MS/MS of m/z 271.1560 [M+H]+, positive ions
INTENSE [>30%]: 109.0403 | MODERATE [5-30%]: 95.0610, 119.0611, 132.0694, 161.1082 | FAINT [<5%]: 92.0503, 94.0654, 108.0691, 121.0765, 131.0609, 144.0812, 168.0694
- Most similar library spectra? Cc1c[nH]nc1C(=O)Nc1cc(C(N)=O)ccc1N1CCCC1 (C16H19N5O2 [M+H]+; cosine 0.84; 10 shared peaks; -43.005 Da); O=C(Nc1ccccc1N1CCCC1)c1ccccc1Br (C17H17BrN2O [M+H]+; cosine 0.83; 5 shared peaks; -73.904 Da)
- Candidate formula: C15H18N4O
- Predicted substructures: amide; aniline nitrogen; benzene ring; pyrrolidine; pyrazole
- Enter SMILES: Cc1cc(C(=O)Nc2ccccc2N2CCCC2)[nH]n1
- Which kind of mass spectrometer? Bruker timsTOF Pro 2
- CE: 60 eV
- Collision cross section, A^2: 163.0
